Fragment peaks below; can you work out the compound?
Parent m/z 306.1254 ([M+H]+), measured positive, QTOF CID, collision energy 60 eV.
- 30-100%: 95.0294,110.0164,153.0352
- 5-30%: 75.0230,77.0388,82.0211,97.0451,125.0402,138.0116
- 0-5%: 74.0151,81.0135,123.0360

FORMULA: C15H16FN3O3
SMILES: COc1ccc(C(=O)N2CCCC2c2noc(C)n2)c(F)c1
